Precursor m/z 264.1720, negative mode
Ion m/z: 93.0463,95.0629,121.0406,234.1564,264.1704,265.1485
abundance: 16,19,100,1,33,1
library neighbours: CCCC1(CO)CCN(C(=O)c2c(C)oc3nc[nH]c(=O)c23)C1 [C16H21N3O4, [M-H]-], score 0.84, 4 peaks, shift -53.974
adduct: [M-H]-
candidate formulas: C14H23N3O2 (+0.9 ppm), C7H23N9S (-1.6 ppm), C7H20FN9O (+6.8 ppm); 7 CHNOPSFCl formulas within 10 ppm
formula: C14H23N3O2
precursor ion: C14H22N3O2-
smiles: n1[nH]c(C)cc1CC(=O)N1CCC(CO)(CCC)C1
instrument: Bruker timsTOF Pro 2
collision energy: stepped 20/40/60 eV
ccs: 165.4
